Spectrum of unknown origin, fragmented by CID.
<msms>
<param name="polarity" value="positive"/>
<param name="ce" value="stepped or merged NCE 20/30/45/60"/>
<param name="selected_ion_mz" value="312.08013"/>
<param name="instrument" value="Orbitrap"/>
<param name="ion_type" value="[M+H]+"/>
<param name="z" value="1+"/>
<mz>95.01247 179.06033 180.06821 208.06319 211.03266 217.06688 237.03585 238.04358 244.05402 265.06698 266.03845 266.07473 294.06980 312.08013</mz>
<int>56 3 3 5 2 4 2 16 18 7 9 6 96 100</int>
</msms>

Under [M+H]+, neutral M equals 312.08013 - 1.0073 = 311.0729 Da.
For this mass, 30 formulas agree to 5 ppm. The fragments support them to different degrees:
C16H13N3O2S 0.0 ppm, 100%
C10H12F3N3O5 -0.2 ppm, 95%
C15H15ClFNO3 +1.3 ppm, 93%
C11H16F2NO5P -1.8 ppm, 95%
The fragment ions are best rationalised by C16H13N3O2S (delta 0.0 ppm, RDBE 12).
Main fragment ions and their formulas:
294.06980 C16H12N3OS+, loss of water (H2O)
266.07473 C15H12N3S+, loss of CH2O2
266.03845 C14H8N3OS+, loss of C2H6O
265.06698 C15H11N3S+, loss of CH3O2
244.05402 C12H10N3OS+, loss of C4H4O
238.04358 C13H8N3S+, loss of C3H6O2 (methyl acetate or propionic acid)
95.01247 C5H3O2+, loss of C11H11N3S
Fragment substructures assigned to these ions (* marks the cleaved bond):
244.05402 *C(=O)Nc1ccccc1-c1cn2c(n1)SCC2
95.01247 *C(=O)c1ccco1
Final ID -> O=C(Nc1ccccc1-c1cn2c(n1)SCC2)c1ccco1 | C16H13N3O2S
